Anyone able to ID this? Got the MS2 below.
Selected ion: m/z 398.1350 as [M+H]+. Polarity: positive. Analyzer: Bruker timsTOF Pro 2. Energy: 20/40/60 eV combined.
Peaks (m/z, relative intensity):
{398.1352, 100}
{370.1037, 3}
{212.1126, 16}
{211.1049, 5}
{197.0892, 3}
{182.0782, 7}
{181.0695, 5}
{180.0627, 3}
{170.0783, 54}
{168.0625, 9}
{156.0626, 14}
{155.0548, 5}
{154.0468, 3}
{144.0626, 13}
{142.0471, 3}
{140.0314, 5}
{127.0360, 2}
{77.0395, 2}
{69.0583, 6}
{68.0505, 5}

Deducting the [M+H]+ adduct from the precursor gives 398.1350 - 1.0073 = 397.1277 Da.
142 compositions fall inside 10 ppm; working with C18H21F2N3O3S (+1.4 ppm; RDBE 9).
Given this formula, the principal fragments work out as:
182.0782 C10H10F2N+, loss of C8H12N2O3S
170.0783 C9H10F2N+, loss of C9H12N2O3S
168.0625 C9H8F2N+, loss of C9H14N2O3S
156.0626 C8H8F2N+, loss of C10H14N2O3S
144.0626 C7H8F2N+, loss of C11H14N2O3S
This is 1-(3,4-difluorophenyl)-4-[(6-ethoxypyridin-3-yl)sulfonyl]-1,4-diazepane (C18H21F2N3O3S): CCOc1ccc(S(=O)(=O)N2CCCN(c3ccc(F)c(F)c3)CC2)cn1
